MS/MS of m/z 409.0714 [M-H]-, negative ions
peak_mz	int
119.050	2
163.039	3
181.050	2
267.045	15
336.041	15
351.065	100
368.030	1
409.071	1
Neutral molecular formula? C20H14F4O5. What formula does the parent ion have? C20H13F4O5-. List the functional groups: carboxylic acid, benzene ring, trifluoromethyl, aryl fluoride. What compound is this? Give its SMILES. CCc1cc2c(=O)c(-c3ccc(F)cc3)c(C(F)(F)F)oc2cc1OCC(=O)O. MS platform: Orbitrap ID-X. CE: stepped or merged NCE 15/20/60.
